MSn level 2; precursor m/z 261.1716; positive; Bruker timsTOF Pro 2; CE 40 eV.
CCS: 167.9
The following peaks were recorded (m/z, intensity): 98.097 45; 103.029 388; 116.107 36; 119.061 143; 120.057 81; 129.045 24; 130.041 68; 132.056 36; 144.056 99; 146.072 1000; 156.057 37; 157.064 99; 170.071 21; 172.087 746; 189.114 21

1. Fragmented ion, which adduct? [M+H]+
2. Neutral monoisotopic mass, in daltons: 260.1637
3. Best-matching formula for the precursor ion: C14H21N4O+
4. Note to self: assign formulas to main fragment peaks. 172.087 C10H10N3+; 146.072 C8H8N3+; 103.029 C6H3N2+
5. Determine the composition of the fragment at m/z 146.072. C8H8N3+
6. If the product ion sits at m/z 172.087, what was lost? C4H11NO
7. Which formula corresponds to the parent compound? C14H20N4O
8. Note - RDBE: 7
9. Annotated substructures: alcohol; tertiary amine; nitrile; pyridine; piperazine
10. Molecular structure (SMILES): CCC(CO)N1CCN(c2ccc(C#N)cn2)CC1
